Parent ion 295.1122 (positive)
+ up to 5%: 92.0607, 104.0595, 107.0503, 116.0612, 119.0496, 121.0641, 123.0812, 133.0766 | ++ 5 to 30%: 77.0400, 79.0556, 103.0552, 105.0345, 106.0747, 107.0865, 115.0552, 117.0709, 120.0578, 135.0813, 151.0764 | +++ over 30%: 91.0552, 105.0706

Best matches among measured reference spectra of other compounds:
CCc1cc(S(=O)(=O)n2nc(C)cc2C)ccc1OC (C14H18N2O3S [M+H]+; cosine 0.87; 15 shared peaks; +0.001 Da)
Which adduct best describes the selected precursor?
[M+H]+
Mass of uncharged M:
294.1038
Give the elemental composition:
C14H18N2O3S
Ring/double-bond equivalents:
7
Give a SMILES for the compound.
COc1ccc(S(=O)(=O)n2nc(C)cc2C)c(C)c1C
Instrument:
Bruker timsTOF Pro 2
Which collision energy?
40 eV
CCS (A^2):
163.6
